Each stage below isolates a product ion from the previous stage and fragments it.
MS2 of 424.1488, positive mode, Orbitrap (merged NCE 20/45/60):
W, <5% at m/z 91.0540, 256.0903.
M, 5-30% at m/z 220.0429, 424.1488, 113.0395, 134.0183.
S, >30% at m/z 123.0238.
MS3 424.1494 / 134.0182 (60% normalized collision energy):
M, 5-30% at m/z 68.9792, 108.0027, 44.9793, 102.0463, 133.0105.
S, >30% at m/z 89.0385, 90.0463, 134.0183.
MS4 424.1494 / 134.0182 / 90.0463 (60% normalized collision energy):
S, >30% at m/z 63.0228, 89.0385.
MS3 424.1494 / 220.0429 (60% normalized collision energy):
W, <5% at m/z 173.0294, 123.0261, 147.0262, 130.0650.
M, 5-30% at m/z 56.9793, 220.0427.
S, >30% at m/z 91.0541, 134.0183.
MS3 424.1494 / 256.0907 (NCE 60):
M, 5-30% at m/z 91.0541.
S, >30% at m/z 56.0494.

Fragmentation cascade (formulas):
C23H23FN3O2S+, minus C9H9FO2 gives C14H14N3S+
Precursor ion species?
[M+H]+
Formula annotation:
C23H22FN3O2S
Which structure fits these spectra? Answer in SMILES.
c1ccccc1Cc1nc(C(=O)N2CCCN(C(=O)c3ccc(F)cc3)CC2)cs1
